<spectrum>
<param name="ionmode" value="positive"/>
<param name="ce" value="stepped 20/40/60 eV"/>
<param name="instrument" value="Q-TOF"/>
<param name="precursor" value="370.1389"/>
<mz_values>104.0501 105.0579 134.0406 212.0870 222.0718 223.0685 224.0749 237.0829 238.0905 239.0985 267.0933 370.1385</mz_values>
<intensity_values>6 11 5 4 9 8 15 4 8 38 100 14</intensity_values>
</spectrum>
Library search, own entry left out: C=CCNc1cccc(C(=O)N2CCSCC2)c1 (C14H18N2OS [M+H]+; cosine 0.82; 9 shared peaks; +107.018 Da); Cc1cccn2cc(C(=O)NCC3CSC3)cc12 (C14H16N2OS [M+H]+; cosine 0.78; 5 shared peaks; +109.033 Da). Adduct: [M+H]+. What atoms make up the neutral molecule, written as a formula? C20H20FN3OS. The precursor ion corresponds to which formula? C20H21FN3OS+. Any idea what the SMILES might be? Cc1c(NCc2cc(F)ccc2C#N)cccc1C(=O)N1CCSCC1.
